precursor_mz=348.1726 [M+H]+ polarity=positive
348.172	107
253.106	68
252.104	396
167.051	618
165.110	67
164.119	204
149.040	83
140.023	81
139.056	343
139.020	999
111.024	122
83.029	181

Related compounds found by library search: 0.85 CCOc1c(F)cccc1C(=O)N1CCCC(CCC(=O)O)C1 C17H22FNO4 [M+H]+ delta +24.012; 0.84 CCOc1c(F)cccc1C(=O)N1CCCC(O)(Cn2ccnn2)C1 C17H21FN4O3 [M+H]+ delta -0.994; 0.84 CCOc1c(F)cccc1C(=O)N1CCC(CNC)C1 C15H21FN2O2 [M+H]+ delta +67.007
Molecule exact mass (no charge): 347.1645
Formula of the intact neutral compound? C18H22FN3O3
Fragment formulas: 252.104 C13H15FNO3+, 167.051 C9H8FO2+, 139.056 C8H8FO+, 139.020 C7H4FO2+, 83.029 C5H4F+
Number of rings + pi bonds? 9
Q: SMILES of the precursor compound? CCOc1c(F)cccc1C(=O)NC1CCOC1c1cnn(C)c1C
Instrument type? Bruker timsTOF Pro 2
CE: stepped 20/40/60 eV
Collision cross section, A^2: 183.3
